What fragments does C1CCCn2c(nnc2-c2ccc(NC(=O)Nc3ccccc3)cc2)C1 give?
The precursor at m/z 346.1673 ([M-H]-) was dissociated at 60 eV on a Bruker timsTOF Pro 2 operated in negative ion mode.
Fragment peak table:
(92.0507,38) (C6H6N-),(117.0460,100) (C7H5N2-),(118.0659,11),(156.0691,4) (C10H8N2-),(199.1241,4),(227.1317,2) (C13H15N4-)
CCS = 197.9
